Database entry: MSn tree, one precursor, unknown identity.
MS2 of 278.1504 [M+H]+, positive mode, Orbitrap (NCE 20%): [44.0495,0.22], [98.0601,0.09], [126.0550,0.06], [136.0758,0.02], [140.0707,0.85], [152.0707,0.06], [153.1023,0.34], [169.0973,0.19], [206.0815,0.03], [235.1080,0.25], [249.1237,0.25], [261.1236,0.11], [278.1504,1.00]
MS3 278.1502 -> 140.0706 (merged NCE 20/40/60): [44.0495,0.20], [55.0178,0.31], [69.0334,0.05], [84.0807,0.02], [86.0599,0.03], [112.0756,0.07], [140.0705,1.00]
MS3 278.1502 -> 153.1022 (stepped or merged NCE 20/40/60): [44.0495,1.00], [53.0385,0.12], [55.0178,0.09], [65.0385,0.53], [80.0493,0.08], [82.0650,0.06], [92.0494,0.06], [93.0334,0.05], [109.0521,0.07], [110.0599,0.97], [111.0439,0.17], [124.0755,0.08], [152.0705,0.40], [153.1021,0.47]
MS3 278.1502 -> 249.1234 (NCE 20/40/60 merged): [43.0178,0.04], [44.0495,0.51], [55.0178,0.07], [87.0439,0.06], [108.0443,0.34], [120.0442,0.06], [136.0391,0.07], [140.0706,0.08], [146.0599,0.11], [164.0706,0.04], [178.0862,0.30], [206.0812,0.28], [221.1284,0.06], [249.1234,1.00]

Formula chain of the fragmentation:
C14H20N3O3+ -(C6H7NO2)-> C8H13N2O+
C14H20N3O3+ -(CH3N)-> C13H17N2O3+
Formula	C14H19N3O3
Smiles	O(CCN)c1ccc(NC(=O)C2CCC(=O)NC2)cc1
